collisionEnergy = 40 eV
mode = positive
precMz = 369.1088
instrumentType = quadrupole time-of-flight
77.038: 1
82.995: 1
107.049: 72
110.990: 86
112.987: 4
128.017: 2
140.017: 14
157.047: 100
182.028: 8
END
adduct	[M+H]+
formula	C17H18F2N2O3S
smiles	CN(Cc1ccc(OC(F)F)cc1)C(=O)CCNC(=O)c1ccsc1
